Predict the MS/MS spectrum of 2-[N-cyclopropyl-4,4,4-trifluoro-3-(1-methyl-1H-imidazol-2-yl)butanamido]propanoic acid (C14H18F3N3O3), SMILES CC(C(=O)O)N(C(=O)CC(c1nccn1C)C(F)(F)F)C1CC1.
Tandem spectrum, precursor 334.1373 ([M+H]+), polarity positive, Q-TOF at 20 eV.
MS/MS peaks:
205.059, 100%; 334.138, 41%; 223.070, 18%; 316.127, 6%
CCS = 166.9
